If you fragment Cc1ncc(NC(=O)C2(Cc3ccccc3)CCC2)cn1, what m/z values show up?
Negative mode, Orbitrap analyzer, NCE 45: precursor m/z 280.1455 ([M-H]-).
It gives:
peakList <- data.frame(mass = c(41.998, 55.018, 81.045, 108.056, 134.036, 161.059, 174.067, 207.092, 237.091, 252.114, 280.145),
  RelativeIntensity = c(26, 4, 7, 100, 3, 3, 6, 3, 3, 39, 5),
  ion = c("CNO-", NA, "C4H5N2-", "C5H6N3-", "C6H4N3O-", "C8H7N3O-", "C9H8N3O-", NA, "C14H11N3O-", "C15H14N3O-", "C17H18N3O-"))
